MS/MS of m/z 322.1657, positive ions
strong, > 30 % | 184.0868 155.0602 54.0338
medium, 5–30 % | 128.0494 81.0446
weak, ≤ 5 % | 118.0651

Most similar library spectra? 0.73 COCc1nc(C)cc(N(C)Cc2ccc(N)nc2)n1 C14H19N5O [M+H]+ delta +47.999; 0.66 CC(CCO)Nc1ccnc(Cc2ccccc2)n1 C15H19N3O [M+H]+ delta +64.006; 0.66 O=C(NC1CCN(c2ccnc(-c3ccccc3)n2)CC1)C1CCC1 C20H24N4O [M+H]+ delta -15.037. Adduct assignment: [M+H]+. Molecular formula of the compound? C18H19N5O. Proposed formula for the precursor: C18H20N5O+. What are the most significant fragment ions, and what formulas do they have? 184.0868 C11H10N3+, 155.0602 C10H7N2+, 81.0446 C4H5N2+, 54.0338 C3H4N+. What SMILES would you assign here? COC1(c2ccnn2C)CN(c2ccnc(-c3ccccc3)n2)C1. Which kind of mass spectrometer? Orbitrap ID-X. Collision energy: 60% (normalized).
